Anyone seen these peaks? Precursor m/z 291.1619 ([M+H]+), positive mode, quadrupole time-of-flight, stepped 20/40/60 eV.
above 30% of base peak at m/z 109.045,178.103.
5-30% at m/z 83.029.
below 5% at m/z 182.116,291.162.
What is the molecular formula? C15H19FN4O. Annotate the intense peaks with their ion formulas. 178.103 C11H13FN+, 109.045 C7H6F+. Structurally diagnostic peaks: 109.045 = fluorobenzyl. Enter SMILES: CN(C)c1noc(CN(Cc2ccccc2F)C2CC2)n1.
